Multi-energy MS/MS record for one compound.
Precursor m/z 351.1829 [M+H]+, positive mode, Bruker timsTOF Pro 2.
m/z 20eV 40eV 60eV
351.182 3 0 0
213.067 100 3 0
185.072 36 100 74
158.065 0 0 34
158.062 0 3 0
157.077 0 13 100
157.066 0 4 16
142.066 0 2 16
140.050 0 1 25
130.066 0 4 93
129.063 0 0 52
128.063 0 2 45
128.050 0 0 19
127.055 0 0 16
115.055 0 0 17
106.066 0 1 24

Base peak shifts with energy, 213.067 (C12H9N2O2+) first, then 157.077 (C10H9N2+) at the top of the ramp.
Fragments	213.067 C12H9N2O2+; 185.072 C11H9N2O+; 157.077 C10H9N2+; 106.066 C7H8N+
Formula	C20H22N4O2
Smiles	N#CC1CCC(CNC(=O)Cn2nc(-c3ccccc3)ccc2=O)CC1
